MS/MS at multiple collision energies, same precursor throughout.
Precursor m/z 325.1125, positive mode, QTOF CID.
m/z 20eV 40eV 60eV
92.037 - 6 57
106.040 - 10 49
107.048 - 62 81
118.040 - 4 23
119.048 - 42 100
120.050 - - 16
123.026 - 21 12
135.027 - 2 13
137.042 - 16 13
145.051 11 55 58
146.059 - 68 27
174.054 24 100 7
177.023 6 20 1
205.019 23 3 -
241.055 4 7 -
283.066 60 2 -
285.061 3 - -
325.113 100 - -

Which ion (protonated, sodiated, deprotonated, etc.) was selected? [M+H]+
For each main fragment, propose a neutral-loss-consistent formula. 283.066 C14H11N4OS+; 205.019 C8H5N4OS+; 177.023 C7H5N4S+; 174.054 C8H6N4O+; 145.051 C7H5N4+; 137.042 C8H9S+; 135.027 C8H7S+; 123.026 C7H7S+
Write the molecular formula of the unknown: C17H16N4OS
Give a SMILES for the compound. CC(C)c1ccc(SCc2cc(O)n3ncc(C#N)c3n2)cc1
Give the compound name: 7-hydroxy-5-({[4-(propan-2-yl)phenyl]sulfanyl}methyl)pyrazolo[1,5-a]pyrimidine-3-carbonitrile
